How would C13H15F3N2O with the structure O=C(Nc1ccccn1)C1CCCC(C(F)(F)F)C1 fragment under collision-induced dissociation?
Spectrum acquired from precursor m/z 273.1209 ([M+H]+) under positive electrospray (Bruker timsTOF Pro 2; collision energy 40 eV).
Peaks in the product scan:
30-100%:
131.067; 111.061; 95.061; 78.034
5-30%:
255.111; 151.074; 109.045; 91.055
0-5%:
123.042; 105.045; 103.036; 85.045
